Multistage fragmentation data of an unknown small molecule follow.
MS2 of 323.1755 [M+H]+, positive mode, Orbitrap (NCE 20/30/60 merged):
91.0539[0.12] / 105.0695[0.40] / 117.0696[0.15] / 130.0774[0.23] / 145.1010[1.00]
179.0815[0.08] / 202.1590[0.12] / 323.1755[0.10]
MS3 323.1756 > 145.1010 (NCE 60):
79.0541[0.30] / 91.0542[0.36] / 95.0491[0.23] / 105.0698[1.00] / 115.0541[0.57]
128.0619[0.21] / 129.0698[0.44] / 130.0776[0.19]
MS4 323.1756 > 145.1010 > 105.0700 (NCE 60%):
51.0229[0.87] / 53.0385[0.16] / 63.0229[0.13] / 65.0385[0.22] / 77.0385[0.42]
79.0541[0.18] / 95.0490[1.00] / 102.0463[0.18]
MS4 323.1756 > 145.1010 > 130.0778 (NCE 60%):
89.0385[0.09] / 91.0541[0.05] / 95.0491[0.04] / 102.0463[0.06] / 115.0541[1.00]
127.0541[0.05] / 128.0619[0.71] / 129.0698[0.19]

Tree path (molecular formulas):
C20H23N2O2+ -(C9H10N2O2)-> C11H13+ -(C3H4)-> C8H9+
C20H23N2O2+ -(C9H10N2O2)-> C11H13+ -(CH3)-> C10H10+
What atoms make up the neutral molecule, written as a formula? C20H22N2O2. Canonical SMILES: Cc1ccccc1C1CC(N(C(=O)c2ncccc2O)C2CC2)C1.
